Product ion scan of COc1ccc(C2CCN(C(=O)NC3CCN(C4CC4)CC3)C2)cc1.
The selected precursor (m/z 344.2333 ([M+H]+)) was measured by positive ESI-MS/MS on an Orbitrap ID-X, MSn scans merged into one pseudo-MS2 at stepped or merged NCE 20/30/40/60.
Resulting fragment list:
DOMINANT [above 30% of base peak]: [167.118 [C9H15N2O+]]
INTERMEDIATE [5-30%]: [41.039 [C3H5+] 55.054 [C4H7+] 56.049 [C3H6N+] 70.065 [C4H8N+] 82.065 [C5H8N+] 96.081 [C6H10N+] 122.096 [C8H12N+] 124.112 [C8H14N+] 161.096 [C11H13O+] 178.123 [C11H16NO+] 344.233 [C20H30N3O2+]]
MINOR [below 5%]: [42.034 [C2H4N+] 80.049 [C5H6N+] 84.081 [C5H10N+] 91.054 [C7H7+] 121.065 [C8H9O+] 125.071 [C6H9N2O+] 146.073 [C10H10O+] 204.102 [C12H14NO2+]]
